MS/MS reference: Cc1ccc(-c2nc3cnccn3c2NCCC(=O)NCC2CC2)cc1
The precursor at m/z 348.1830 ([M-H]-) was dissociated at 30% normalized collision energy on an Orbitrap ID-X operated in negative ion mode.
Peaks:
41.0028, 2; 58.0293, 9; 112.0763, 100; 223.0989, 22; 235.0988, 4; 251.1303, 2; 348.1840, 3
